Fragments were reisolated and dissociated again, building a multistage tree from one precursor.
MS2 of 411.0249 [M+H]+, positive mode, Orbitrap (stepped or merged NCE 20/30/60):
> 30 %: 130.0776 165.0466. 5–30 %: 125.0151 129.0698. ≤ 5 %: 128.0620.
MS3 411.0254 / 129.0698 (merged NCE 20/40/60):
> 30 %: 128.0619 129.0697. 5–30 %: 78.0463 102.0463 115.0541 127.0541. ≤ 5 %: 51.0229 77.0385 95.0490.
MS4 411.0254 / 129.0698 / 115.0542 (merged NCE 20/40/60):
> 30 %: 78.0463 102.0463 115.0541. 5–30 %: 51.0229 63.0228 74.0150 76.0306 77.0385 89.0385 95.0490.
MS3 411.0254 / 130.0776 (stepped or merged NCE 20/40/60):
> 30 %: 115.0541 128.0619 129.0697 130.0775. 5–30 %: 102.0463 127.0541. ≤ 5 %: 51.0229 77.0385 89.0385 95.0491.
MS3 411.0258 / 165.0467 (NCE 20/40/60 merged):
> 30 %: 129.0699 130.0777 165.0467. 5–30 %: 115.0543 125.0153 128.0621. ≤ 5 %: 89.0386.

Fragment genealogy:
C19H18Cl3N2S+, minus C9H9Cl3N2S gives C10H9+, minus CH2 gives C9H7+
C19H18Cl3N2S+, minus C9H8Cl3N2S gives C10H10+
C19H18Cl3N2S+, minus C9H8Cl2N2S gives C10H10Cl+
Neutral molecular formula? C19H17Cl3N2S. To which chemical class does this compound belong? Benzene and substituted derivatives / Phenylbutylamines. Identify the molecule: Butoconazole. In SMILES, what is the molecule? C(Cc1ccc(Cl)cc1)C(Cn1ccnc1)Sc1c(Cl)cccc1Cl.
